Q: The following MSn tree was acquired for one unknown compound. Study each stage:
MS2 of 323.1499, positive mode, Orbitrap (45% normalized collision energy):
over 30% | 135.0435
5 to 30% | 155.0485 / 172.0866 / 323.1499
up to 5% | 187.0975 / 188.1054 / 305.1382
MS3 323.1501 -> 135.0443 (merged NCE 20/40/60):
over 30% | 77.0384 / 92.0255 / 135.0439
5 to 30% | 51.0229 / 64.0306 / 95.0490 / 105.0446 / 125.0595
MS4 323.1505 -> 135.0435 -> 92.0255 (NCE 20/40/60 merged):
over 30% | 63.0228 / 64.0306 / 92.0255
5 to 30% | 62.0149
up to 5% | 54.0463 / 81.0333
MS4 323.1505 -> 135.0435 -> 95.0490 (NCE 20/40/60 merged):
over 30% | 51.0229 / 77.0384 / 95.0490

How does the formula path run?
C18H19N4O2+ -(C10H12N4)-> C8H7O2+ -(C2H3O)-> C6H4O+
C18H19N4O2+ -(C10H12N4)-> C8H7O2+ -(C2O)-> C6H7O+
Adduct	[M+H]+
Formula	C18H18N4O2
Smiles	COc1ccc(C(=O)NCc2cncc(-c3cnn(C)c3)c2)cc1
